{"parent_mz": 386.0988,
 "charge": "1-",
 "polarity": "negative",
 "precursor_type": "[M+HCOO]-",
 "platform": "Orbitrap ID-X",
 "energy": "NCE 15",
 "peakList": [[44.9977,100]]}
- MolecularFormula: C15H17F2N3O2S
- Translate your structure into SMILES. CN(CC1(C)COC1)C(=O)Nc1cccc2nc(C(F)F)sc12
